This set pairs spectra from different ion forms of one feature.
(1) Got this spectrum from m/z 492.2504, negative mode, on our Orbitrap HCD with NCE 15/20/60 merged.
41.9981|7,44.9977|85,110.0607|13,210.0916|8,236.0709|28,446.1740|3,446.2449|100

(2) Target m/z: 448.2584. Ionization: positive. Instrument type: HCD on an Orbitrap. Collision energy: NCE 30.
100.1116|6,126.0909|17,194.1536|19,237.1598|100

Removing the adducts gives 447.2522 from 492.2504 as [M+HCOO]-; 447.2511 from 448.2584 as [M+H]+.
{"formula": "C27H33N3O3", "fragments": "from the [M+H]+ precursor, 237.1598 C13H21N2O2+; 194.1536 C12H20NO+; 126.0909 C7H12NO+; 100.1116 C6H14N+", "smiles": "CC1CCN(C(=O)C2CCN(C(=O)Nc3cccc(-c4ccc5c(c4)CCO5)c3)CC2)CC1"}
